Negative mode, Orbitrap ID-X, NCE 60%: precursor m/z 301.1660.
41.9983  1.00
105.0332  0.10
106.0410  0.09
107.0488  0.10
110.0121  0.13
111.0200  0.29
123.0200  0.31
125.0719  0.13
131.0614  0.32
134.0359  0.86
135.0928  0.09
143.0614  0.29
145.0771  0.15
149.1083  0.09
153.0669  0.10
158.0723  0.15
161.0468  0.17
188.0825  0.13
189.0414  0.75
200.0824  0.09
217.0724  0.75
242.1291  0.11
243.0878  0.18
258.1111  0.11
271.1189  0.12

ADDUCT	[M-H]-
NEUTRAL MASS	302.1743
CANDIDATE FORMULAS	C9H19FN10O (+1.8 ppm), C16H22N4O2 (-3.3 ppm), C8H24ClFN8O (-4.3 ppm); 9 CHNOPSFCl formulas within 5 ppm
FORMULA	C16H22N4O2
FRAGMENTS	217.0724 C10H9N4O2-, 189.0414 C8H5N4O2-, 134.0359 C6H4N3O-, 131.0614 C8H7N2-, 41.9983 CNO-
NP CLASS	Alkaloids > Histidine alkaloids > Imidazole alkaloids
GROUPS	lactam; piperazine; imidazole
NAME	Aurantiamine
SMILES	O=C1NC(C(C)C)C(=O)NC1=Cc1nc[nH]c1C(C)(C)C=C
